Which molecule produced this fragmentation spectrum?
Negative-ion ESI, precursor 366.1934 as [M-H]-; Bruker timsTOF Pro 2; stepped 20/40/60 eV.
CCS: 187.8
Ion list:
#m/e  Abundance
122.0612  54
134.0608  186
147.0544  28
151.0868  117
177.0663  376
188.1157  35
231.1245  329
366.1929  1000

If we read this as [M-H]-, the neutral should be 366.1934 + 1.0073 = 367.2007 Da.
Got 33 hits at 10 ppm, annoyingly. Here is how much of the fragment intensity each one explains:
C20H25N5O2 -0.4 ppm, 100%
C11H27FN9O2P -0.7 ppm, 100%
C17H26FN5O3 -3.5 ppm, 100%
C17H29N5O2S -9.6 ppm, 100%
Coverage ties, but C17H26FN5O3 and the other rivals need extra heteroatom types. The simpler C20H25N5O2 is right (-0.4 ppm; RDBE 11).
So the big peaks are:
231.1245 C12H15N4O-, loss of C8H9NO
177.0663 C9H9N2O2-, loss of C11H15N3
151.0868 C8H11N2O-, loss of C12H13N3O
134.0608 C8H8NO-, loss of C12H16N4O
122.0612 C7H8NO-, loss of C13H16N4O
Which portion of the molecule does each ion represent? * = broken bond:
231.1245 *NC(=O)N1C2C=C(c3ccnn3C)CC1CC2
177.0663 *C(=O)NCc1c(C)cc(C)[nH]c1=O
151.0868 *NCc1c(C)cc(C)[nH]c1=O
134.0608 *Cc1c(C)cc(C)[nH]c1=O
Result: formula C20H25N5O2, SMILES Cc1cc(C)c(CNC(=O)N2C3C=C(c4ccnn4C)CC2CC3)c(=O)[nH]1
